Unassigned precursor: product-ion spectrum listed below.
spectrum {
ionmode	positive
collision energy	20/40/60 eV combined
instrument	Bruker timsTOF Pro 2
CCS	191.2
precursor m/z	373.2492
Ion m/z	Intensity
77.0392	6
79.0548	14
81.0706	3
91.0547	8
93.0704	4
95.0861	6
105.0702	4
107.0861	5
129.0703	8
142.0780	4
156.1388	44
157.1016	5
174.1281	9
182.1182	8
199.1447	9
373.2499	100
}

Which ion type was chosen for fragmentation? [M+H]+. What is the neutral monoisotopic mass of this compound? 372.2413. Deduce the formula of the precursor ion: C22H33N2O3+. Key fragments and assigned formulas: 199.1447 C10H19N2O2+; 182.1182 C10H16NO2+; 174.1281 C12H16N+; 156.1388 C9H18NO+; 129.0703 C10H9+; 95.0861 C7H11+; 91.0547 C7H7+; 79.0548 C6H7+. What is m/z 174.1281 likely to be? C12H16N+. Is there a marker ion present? 91.0547 = benzyl/tropylium; 77.0392 = phenyl. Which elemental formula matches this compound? C22H32N2O3. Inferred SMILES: CCC1(CNC(=O)N2CC(COC)(C3CCC3)C2)OCCc2ccccc21.
